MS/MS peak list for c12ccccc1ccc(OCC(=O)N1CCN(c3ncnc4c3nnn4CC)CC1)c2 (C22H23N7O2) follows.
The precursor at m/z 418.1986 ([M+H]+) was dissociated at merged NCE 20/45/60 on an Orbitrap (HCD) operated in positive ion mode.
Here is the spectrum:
MAJOR, above 30% of base peak: m/z 418.1985 [C22H24N7O2+]
MODERATE, 5-30%: m/z 157.0645 [C11H9O+] / 129.0695 [C10H9+] / 191.1036 [C8H11N6+] / 189.0881 [C8H9N6+] / 149.0819 / 135.0662 / 165.0881 [C6H9N6+]
